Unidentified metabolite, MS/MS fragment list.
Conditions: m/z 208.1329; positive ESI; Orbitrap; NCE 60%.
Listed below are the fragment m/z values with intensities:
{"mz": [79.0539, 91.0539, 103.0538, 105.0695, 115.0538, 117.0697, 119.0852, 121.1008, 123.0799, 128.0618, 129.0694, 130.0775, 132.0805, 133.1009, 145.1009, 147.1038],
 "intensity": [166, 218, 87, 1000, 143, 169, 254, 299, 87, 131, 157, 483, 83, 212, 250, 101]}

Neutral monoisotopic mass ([M+H]+): 208.1329 - 1.0073 = 207.1256 Da
Candidate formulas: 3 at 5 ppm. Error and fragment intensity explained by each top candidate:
C12H17NO2 -1.5 ppm, 89%
C7H18ClN5 +2.7 ppm, 0%
C5H17N7S -4.8 ppm, 0%
C12H17NO2 accounts for m/z 105.0695 as C8H9+, something the runner-up C7H18ClN5 cannot do.
The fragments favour C12H17NO2 (-1.5 ppm; RDBE 5).
Reading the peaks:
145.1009 C11H13+, loss of CH5NO2
133.1009 C10H13+, loss of glycine (C2H5NO2)
130.0775 C10H10+, loss of C2H8NO2
121.1008 C9H13+, loss of C3H5NO2
119.0852 C9H11+, loss of C3H7NO2
105.0695 C8H9+, loss of C4H9NO2
91.0539 C7H7+, loss of C5H11NO2; benzyl/tropylium
Fragment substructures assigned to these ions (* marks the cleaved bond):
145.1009 *C(*)Cc1c(C)cc(C)cc1C
133.1009 *Cc1c(C)cc(C)cc1C
121.1008 *c1c(C)cc(C)cc1C
119.0852 *c1c(C)cc(C)cc1C
Annotated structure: 2-Amino-3-(2,4,6-trimethylphenyl)propanoic acid (C12H17NO2), Cc1cc(C)c(CC(N)C(=O)O)c(C)c1
NPClassifier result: Amino acids and Peptides / Small peptides / Aminoacids
Source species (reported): Mus musculus
